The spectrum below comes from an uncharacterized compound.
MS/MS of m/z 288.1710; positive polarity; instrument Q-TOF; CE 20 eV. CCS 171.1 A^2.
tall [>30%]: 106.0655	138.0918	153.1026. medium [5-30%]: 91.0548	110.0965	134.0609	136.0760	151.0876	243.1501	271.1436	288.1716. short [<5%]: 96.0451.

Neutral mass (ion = [M+H]+): 288.1710 - 1.0073 = 287.1637 Da.
We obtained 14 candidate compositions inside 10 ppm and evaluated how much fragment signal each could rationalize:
C16H21N3O2 +1.2 ppm, 100%
C13H22FN3O3 -2.8 ppm, 98%
C9H18FN9O +6.6 ppm, 100%
Equal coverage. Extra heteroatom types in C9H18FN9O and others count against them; C16H21N3O2 stands (+1.2 ppm, RDBE 8).
Candidate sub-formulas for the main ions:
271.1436 C16H19N2O2+, loss of ammonia (H3N)
243.1501 C15H19N2O+, loss of formamide (or NH3 + CO) (CH3NO)
153.1026 C8H13N2O+, loss of C8H9NO
138.0918 C8H12NO+, loss of C8H10N2O
136.0760 C8H10NO+, loss of C8H12N2O
106.0655 C7H8N+, loss of C9H14N2O2
91.0548 C7H7+, loss of C9H15N3O2; benzyl/tropylium
Top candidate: 2-amino-N-[1-(2-methylcyclopropyl)-5-oxopyrrolidin-3-yl]-2-phenylacetamide, C16H21N3O2, SMILES CC1CC1N1CC(NC(=O)C(N)c2ccccc2)CC1=O
